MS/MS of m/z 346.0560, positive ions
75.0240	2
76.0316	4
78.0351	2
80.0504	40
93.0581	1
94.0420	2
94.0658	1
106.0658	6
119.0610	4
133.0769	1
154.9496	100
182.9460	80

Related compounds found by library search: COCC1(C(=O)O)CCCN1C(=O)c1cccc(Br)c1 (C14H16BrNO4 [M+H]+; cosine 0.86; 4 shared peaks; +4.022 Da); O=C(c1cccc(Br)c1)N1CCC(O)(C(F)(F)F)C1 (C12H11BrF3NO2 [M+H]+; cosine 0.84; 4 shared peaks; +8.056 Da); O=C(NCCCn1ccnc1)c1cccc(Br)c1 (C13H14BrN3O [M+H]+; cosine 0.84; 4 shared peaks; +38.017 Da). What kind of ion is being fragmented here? [M+H]+. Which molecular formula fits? C16H16BrN3O. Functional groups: amide; secondary amine; benzene ring; pyridine; piperazine; aryl bromide. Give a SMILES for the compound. O=C(c1ccccc1Br)N1CCNC(c2cccnc2)C1. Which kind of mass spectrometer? Bruker timsTOF Pro 2. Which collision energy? 60 eV. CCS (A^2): 166.9.
